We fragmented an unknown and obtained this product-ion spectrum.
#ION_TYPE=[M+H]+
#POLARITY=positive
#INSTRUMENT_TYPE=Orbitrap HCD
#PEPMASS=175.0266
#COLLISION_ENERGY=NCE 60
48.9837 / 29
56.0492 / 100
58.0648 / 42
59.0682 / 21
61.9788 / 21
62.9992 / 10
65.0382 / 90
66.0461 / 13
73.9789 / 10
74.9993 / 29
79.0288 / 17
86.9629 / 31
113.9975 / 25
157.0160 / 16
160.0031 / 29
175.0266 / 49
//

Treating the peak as [M+H]+ leaves a neutral of 175.0266 - 1.0073 = 174.0193 Da.
Accurate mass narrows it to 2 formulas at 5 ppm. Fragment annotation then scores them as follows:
C5H7N2O3P -0.6 ppm, 96%
C6H7ClN2O2 -1.6 ppm, 96%
Both C6H7ClN2O2 and C5H7N2O3P annotate the same product ions, yet the formula is C6H7ClN2O2 (-1.6 ppm, RDBE 4).
So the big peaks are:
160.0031 C5H5ClN2O2+, loss of a methyl radical (CH3)
157.0160 C6H6ClN2O+, loss of water (H2O)
113.9975 C4H3ClN2+, loss of C2H5O2
79.0288 C4H3N2+, loss of C2H5ClO2
Q: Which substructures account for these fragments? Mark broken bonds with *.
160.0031 *Cc1[nH]nc(C(=O)O)c1Cl
157.0160 *C(=O)c1n[nH]c(CC)c1Cl
113.9975 *Cc1[nH]nc(*)c1Cl
Here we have 4-chloro-3-ethyl-1H-pyrazole-5-carboxylic acid, C6H7ClN2O2, whose SMILES is CCc1[nH]nc(C(=O)O)c1Cl.
